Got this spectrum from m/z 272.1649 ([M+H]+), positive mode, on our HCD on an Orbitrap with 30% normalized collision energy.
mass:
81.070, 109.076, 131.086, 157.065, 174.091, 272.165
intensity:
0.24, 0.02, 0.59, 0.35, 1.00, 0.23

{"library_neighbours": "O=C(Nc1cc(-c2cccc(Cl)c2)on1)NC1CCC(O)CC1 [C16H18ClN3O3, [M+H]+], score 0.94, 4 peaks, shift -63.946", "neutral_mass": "271.1572", "candidate_formulas": "C9H23ClFN5O (+0.4 ppm), C10H21N7S (-1.1 ppm), C17H21NO2 (+1.5 ppm), C12H22ClN5 (+4.6 ppm); 8 CHNOPSFCl formulas within 5 ppm", "formula": "C17H21NO2", "smiles": "O=C(NC1CCC(O)CC1)c1ccc2c(c1)CCC=C2", "name": "N-[(1r,4r)-4-hydroxycyclohexyl]-7,8-dihydronaphthalene-2-carboxamide"}
